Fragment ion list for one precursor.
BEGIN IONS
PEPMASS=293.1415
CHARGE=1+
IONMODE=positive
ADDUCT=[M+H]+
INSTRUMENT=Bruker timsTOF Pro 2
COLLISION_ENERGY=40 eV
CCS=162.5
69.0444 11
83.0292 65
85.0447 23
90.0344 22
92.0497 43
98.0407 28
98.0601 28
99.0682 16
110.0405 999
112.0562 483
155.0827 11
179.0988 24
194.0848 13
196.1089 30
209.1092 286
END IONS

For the [M+H]+ case the neutral comes to 293.1415 - 1.0073 = 292.1342 Da.
22 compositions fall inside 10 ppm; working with C14H17FN4O2 (+2.3 ppm; RDBE 8).
The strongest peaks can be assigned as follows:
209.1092 C11H14FN2O+, loss of C3H4N2O
112.0562 C6H7FN+, loss of C8H11N3O2
110.0405 C6H5FN+, loss of C8H13N3O2
92.0497 C6H6N+, loss of C8H12FN3O2
Spectrum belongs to (2R,3S)-4-[(5-fluoropyridin-3-yl)methyl]-2-methyl-3-(3-methyl-1,2,4-oxadiazol-5-yl)morpholine (C14H17FN4O2); structure given as Cc1noc(C2C(C)OCCN2Cc2cncc(F)c2)n1.
